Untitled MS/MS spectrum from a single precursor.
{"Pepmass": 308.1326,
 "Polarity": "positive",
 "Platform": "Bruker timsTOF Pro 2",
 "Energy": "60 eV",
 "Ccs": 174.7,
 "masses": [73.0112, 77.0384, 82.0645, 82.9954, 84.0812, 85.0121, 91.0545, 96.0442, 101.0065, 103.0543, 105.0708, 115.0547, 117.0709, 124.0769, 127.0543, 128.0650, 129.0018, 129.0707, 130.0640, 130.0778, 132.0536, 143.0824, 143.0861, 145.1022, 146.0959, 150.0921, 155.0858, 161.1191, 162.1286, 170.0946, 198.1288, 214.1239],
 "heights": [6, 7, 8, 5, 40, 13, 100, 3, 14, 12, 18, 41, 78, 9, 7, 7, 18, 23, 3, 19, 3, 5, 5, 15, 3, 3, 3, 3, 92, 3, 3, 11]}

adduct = [M+H]+
formula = C16H21NO3S
smiles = O=C(C1CCS(=O)(=O)C1)N1CCC(c2ccccc2)CC1
